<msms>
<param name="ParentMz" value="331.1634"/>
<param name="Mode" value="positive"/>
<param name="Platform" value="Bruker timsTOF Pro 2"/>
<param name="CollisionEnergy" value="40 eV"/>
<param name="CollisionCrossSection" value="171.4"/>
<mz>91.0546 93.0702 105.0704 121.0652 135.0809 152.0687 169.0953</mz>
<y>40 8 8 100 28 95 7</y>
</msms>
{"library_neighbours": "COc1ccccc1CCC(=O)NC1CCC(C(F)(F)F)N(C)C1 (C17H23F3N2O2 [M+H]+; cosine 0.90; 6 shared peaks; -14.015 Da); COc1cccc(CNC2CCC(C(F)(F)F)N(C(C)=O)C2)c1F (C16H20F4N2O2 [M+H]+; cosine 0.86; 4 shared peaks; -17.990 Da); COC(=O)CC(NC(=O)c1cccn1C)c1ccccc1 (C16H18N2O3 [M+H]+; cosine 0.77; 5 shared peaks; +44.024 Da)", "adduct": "[M+H]+", "neutral_mass": "330.1555", "candidate_formulas": "C17H25F2O2P (+0.3 ppm), C16H21F3N2O2 (+1.9 ppm), C14H26F3O3P (-3.2 ppm), C16H24F2N2OS (-4.9 ppm); 46 CHNOPSFCl formulas within 10 ppm", "formula": "C16H21F3N2O2", "diagnostic_ions": "91.0546 = benzyl/tropylium", "name": "1-[5-amino-2-(trifluoromethyl)piperidin-1-yl]-3-(2-methoxyphenyl)propan-1-one", "smiles": "COc1ccccc1CCC(=O)N1CC(N)CCC1C(F)(F)F"}
